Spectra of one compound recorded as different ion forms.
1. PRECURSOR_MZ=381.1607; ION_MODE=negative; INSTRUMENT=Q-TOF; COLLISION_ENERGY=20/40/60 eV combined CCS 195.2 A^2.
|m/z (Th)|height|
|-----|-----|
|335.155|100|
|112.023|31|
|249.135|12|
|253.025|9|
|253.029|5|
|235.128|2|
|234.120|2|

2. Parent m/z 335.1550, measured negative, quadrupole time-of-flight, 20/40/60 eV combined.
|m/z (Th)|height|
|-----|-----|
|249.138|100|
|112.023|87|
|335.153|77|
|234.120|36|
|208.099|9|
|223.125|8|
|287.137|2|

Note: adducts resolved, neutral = 336.1625 from 381.1607 as [M+HCOO]-; 336.1623 from 335.1550 as [M-H]-.
Which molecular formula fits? C16H24N4O2S
Label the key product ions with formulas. from the [M+HCOO]- precursor, 335.155 C16H23N4O2S-; 112.023 C5H6NS-
Write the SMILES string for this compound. CCc1cnc(C(C)NC(=O)NCC2CC(=O)N(C3CC3)C2)s1
